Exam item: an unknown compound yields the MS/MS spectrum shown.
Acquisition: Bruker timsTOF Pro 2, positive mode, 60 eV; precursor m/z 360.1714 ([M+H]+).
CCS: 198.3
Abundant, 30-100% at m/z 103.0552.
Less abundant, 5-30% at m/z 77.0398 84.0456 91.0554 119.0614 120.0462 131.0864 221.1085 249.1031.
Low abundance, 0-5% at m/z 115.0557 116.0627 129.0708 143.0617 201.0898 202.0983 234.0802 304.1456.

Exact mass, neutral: 359.1634. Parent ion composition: C22H22N3O2+. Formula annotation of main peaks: 131.0864 C10H11+, 120.0462 C7H6NO+, 103.0552 C8H7+, 91.0554 C7H7+, 77.0398 C6H5+. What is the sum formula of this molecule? C22H21N3O2. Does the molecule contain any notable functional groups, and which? amide, benzene ring, pyrimidine. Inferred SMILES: Cc1cc(=O)[nH]c(-c2ccc(NC(=O)C3(c4ccccc4)CCC3)cc2)n1.
